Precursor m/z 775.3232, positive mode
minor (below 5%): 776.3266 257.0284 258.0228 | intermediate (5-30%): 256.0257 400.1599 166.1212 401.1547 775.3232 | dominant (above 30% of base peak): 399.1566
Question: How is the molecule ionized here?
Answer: [2M+Na]+
Question: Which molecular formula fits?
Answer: C19H25ClN4O2
Question: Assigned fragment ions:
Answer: 166.1212 C8H17NNaO+
Question: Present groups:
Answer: alcohol; urea; benzene ring; pyrazole; aryl chloride
Question: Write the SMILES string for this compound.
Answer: Cc1cn(-c2ccccc2Cl)nc1NC(=O)N(C)C1CCC(CO)CC1
Question: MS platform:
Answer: Bruker timsTOF Pro 2
Question: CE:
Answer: stepped 20/40/60 eV
Question: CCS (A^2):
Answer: 270.4
